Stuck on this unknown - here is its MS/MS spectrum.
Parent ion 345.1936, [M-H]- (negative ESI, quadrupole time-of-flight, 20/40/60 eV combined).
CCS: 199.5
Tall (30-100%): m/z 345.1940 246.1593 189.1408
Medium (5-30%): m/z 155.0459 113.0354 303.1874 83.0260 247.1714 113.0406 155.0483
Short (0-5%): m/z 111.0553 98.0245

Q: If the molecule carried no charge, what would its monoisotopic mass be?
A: 346.2005
Q: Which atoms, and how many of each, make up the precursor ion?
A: C18H25N4O3-
Q: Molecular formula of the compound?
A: C18H26N4O3
Q: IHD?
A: 8
Q: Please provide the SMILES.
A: CC(=O)NCC(=O)NCC(=O)Nc1cccc(N2CCCCCC2)c1
